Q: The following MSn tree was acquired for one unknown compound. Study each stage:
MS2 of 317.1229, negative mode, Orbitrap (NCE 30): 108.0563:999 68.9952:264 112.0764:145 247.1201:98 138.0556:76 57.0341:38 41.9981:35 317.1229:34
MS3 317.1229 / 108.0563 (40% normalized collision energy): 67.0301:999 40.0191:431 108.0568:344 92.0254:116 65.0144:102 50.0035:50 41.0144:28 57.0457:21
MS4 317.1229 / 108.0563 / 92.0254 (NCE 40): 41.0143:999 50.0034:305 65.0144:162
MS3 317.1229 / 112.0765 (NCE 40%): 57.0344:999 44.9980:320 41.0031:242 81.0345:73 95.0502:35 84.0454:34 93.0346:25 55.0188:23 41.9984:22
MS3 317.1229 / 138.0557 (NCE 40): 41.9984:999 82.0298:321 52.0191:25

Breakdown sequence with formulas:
C13H16F3N4O2-, minus C8H10F3NO2 gives C5H6N3-, minus CH4 gives C4H2N3-
C13H16F3N4O2-, minus C7H6F3N3O gives C6H10NO-
C13H16F3N4O2-, minus C6H8F3N3 gives C7H8NO2-
ADDUCT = [M-H]-
FORMULA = C13H17F3N4O2
SMILES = Cc1nccc(NC(=O)N2CCCC(O)(C(F)(F)F)CC2)n1
NAME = 4-hydroxy-N-(2-methylpyrimidin-4-yl)-4-(trifluoromethyl)azepane-1-carboxamide
